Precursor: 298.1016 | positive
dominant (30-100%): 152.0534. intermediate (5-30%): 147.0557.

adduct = [M+H]+
neutral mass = 297.0936
formula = C16H15N3OS
precursor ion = C16H16N3OS+
smiles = c1ccccc1-c1nnc(CNc2cccc(SC)c2)o1
name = 3-(methylsulfanyl)-N-[(5-phenyl-1,3,4-oxadiazol-2-yl)methyl]aniline
instrument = Bruker timsTOF Pro 2
collision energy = 20 eV
ccs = 174.2
